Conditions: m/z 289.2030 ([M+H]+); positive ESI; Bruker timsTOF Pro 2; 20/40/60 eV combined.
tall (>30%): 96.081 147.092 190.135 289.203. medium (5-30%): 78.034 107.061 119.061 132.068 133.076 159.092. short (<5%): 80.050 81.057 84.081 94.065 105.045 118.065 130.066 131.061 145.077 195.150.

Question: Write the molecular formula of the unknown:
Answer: C16H24N4O
Question: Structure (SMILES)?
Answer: CN(C(=O)CN1CCC(CNc2ccccn2)C1)C1CC1
